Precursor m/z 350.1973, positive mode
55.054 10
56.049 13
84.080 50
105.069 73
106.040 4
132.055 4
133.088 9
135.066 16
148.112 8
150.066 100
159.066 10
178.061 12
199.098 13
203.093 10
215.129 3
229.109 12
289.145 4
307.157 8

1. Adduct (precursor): [M+H]+
2. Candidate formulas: C20H23N5O (-0.7 ppm), C12H25ClFN9 (-1.5 ppm), C15H23F4N5 (+3.0 ppm), C9H26ClF2N9O (-4.8 ppm); 14 CHNOPSFCl formulas within 5 ppm
3. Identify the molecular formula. C20H23N5O
4. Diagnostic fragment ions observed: 84.080 = tetrahydropyridinium (piperidine type)
5. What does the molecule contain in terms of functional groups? amide; benzene ring; pyridine; piperidine
6. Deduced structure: CC(C(=O)N1CCC(Nc2cccn3ncnc23)CC1)c1ccccc1
7. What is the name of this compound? 2-PHENYL-1-[4-({[1,2,4]TRIAZOLO[1,5-A]PYRIDIN-8-YL}AMINO)PIPERIDIN-1-YL]PROPAN-1-ONE
8. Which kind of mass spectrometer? Orbitrap ID-X
9. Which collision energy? NCE 60%
